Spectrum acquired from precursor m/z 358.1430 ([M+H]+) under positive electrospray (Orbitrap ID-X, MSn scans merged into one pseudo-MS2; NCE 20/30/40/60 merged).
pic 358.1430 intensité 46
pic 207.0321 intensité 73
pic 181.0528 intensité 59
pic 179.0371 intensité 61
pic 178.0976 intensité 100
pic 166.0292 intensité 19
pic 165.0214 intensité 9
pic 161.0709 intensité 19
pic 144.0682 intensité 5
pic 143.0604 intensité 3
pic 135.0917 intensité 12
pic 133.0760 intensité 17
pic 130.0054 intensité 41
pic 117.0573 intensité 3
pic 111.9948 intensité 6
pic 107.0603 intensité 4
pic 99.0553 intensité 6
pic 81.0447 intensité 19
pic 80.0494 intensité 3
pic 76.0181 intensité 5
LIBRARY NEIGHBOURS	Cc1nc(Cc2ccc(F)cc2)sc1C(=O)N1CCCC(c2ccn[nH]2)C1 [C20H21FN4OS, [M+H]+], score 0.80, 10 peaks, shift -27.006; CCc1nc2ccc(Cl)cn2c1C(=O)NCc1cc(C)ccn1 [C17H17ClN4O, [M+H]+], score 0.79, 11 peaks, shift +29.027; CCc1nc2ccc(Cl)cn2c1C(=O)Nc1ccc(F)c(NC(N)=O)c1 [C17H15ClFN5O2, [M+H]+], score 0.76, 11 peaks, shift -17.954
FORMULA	C18H20ClN5O
SMILES	CCc1nc2ccc(Cl)cn2c1C(=O)N1CCCC(c2ccn[nH]2)C1
